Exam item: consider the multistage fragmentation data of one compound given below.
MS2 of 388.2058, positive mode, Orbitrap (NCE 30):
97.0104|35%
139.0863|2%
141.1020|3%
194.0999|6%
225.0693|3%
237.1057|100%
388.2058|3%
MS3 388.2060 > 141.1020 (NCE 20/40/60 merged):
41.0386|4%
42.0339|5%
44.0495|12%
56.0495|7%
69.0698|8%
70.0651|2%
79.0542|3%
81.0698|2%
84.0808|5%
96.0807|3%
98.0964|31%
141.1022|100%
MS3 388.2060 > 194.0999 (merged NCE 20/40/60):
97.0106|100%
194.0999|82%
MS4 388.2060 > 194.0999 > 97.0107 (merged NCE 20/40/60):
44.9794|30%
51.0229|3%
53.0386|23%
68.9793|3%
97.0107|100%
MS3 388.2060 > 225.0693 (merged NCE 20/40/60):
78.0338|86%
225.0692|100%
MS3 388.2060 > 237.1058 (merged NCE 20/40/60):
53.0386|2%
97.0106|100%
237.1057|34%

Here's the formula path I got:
C21H30N3O2S+ -(C14H17NOS)-> C7H13N2O+
C21H30N3O2S+ -(C10H14N2O2)-> C11H16NS+ -(C6H11N)-> C5H5S+
C21H30N3O2S+ -(C9H13NO)-> C12H17N2OS+
adduct	[M+H]+
formula	C21H29N3O2S
class	Benzenoids > Phenol ethers > Anisoles
smiles	COc1ccc(CCNC(=O)NCC2CCN(Cc3ccsc3)CC2)cc1
